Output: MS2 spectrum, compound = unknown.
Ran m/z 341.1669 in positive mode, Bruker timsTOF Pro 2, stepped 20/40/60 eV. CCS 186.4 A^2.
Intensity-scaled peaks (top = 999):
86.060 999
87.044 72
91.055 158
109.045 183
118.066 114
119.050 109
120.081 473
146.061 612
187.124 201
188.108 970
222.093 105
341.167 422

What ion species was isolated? [M+H]+
Parent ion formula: C20H22FN2O2+
Loss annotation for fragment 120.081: C12H12FNO2
Notable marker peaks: 109.045 = fluorobenzyl; 91.055 = benzyl/tropylium
Candidate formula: C20H21FN2O2
From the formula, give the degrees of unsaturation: 11
Structure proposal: O=C(Cc1cccc(F)c1)NCCCC(=O)N1Cc2ccccc2C1
Putative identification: N-[4-(2,3-dihydro-1H-isoindol-2-yl)-4-oxobutyl]-2-(3-fluorophenyl)acetamide
